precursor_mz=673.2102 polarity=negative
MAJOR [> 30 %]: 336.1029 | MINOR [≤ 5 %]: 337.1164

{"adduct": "[2M-H]-", "formula": "C15H19N3O4S", "rdbe": "8", "instrument": "Bruker timsTOF Pro 2", "collision_energy": "20 eV", "ccs": "240.0"}
